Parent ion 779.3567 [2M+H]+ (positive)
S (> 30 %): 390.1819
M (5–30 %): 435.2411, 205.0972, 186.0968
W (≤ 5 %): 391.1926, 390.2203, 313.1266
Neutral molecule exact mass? 389.1739
Which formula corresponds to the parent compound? C23H23N3O3
Fragment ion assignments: 390.1819 C23H24N3O3+, 205.0972 C11H13N2O2+
functional_groups: carboxylic acid, amide, benzene ring, indole
Top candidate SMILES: O=C(CCCc1c[nH]c2ccccc12)NC(Cc1c[nH]c2ccccc12)C(=O)O
Instrument: Bruker timsTOF Pro 2
CE: 20 eV
Collision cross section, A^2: 271.6
